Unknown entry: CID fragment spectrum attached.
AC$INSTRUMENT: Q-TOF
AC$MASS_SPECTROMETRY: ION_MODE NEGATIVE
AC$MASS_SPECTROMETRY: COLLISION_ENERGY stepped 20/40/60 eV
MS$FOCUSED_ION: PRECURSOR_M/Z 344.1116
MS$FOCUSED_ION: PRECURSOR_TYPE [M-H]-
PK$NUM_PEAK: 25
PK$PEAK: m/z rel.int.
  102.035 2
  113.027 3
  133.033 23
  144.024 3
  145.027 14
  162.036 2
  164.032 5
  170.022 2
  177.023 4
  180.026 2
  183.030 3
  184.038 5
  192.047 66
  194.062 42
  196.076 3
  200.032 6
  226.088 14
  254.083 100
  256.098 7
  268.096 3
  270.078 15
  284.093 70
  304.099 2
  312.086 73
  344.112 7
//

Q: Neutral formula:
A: C16H18F3NO4
Q: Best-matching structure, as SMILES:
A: COC(=O)C(NC(=O)C1CCOCC1)c1ccccc1C(F)(F)F
